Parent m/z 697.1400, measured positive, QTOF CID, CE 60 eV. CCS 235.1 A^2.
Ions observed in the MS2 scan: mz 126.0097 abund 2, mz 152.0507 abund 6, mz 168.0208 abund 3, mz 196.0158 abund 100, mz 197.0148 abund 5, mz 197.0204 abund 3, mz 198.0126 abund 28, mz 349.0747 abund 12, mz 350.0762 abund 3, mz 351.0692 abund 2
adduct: [2M+H]+
formula: C17H14ClFN2O3
fragments: 349.0747 C17H15ClFN2O3+, 196.0158 C9H7ClNO2+, 168.0208 C8H7ClNO+, 152.0507 C8H7FNO+
smiles: CC(=O)Nc1ccc(Cl)c(C(=O)N2CCOc3ccc(F)cc32)c1
